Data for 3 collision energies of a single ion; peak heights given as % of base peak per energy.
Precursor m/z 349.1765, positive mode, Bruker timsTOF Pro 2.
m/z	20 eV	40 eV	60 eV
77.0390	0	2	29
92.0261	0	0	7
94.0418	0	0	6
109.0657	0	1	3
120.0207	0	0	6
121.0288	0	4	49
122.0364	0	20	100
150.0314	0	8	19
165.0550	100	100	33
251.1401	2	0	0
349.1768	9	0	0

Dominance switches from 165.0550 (C9H9O3+) to 122.0364 (C7H6O2+) across the collision energy range.
- State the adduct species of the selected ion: [M+H]+
- Peak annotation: 165.0550 C9H9O3+, 150.0314 C8H6O3+, 122.0364 C7H6O2+, 121.0288 C7H5O2+, 77.0390 C6H5+
- what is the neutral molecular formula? C18H24N2O5
- Connectivity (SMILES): COc1cccc(C(=O)N2CCN(C(=O)C3CCOC3)CC2)c1OC
